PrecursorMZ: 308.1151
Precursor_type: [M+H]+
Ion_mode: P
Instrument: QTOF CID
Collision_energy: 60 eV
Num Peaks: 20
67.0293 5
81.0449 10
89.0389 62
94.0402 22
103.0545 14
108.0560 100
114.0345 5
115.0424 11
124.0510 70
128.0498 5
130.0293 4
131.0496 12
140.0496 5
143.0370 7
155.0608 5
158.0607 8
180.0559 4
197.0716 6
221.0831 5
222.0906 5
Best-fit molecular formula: C16H13N5O2
Which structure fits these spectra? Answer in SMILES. Cn1cncc1-c1noc(-c2cc3ccccc3c(=O)n2C)n1
